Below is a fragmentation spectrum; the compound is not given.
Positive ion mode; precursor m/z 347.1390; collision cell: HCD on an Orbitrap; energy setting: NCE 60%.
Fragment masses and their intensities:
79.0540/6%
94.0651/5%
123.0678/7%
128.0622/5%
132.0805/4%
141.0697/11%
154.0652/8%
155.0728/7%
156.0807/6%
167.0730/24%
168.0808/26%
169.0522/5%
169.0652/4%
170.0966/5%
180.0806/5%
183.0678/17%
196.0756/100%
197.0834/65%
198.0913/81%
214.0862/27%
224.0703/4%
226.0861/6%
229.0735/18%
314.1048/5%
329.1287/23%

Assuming [M+H]+, what neutral mass results? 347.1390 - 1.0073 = 346.1317 Da.
Got 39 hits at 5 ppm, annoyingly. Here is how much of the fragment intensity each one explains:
C21H18N2O3 -0.1 ppm, 100%
C11H16F2N8O3 +1.1 ppm, 98%
C14H18N8OS -2.0 ppm, 99%
C18H19FN2O4 -3.4 ppm, 99%
Fragments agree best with C21H18N2O3, which has 14 rings plus double bonds and a -0.1 ppm error.
Main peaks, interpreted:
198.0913 C13H12NO+, loss of C8H7NO2
197.0834 C13H11NO+, loss of C8H8NO2
196.0756 C13H10NO+, loss of C8H9NO2
168.0808 C12H10N+, loss of C9H9NO3
167.0730 C12H9N+, loss of C9H10NO3
Matched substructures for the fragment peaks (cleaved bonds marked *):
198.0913 *c1cncc(-c2ccc3c(c2)CCO3)c1
197.0834 *c1cncc(-c2ccc3c(c2)CCO3)c1
196.0756 *c1cncc(-c2ccc3c(c2)CCO3)c1
Taken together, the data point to Cc1cccc(O)c1NC(=O)c1cncc(-c2ccc3c(c2)CCO3)c1 (C21H18N2O3).
